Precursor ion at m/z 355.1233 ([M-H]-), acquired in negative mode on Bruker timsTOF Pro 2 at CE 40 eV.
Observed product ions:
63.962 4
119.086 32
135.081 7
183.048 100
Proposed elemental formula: C18H20N4O2S
SMILES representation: CC(C)c1cccc(S(=O)(=O)Nc2cn(Cc3ccccc3)nn2)c1
